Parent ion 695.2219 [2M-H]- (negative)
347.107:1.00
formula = C17H20N2O4S
rdbe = 9
instrument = Bruker timsTOF Pro 2
collision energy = 20 eV
ccs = 251.1
